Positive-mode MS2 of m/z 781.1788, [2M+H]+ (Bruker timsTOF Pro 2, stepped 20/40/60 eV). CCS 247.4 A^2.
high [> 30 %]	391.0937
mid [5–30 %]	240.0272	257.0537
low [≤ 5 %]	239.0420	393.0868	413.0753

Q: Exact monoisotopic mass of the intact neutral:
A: 390.0861
Q: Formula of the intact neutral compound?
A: C16H17F3N2O4S
